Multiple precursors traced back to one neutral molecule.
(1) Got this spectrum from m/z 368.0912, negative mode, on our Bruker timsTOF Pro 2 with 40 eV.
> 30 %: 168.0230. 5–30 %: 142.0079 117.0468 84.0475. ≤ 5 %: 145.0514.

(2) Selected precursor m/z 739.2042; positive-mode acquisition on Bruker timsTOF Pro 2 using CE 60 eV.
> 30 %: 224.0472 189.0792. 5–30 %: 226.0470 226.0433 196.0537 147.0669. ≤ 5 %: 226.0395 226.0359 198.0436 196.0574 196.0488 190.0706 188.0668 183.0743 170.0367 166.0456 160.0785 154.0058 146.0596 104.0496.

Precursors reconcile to 369.0985 from 368.0912 as [M-H]-; 369.0985 from 739.2042 as [2M+H]+.
FORMULA	C18H16ClN5O2
FRAGMENTS	from the [M-H]- precursor, 168.0230 C8H7ClNO-, 145.0514 C7H5N4-, 142.0079 C6H5ClNO-
SMILES	CC(C(=O)N1CCOc2c(Cl)cccc21)n1nnc(-c2ccccc2)n1
